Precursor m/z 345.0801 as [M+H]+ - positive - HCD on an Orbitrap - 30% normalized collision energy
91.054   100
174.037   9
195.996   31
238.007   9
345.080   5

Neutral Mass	344.0728
Formula	C18H14ClFN2O2
Diagnostic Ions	91.054 = benzyl/tropylium
Smiles	Cc1onc(-c2c(F)cccc2Cl)c1C(=O)NCc1ccccc1
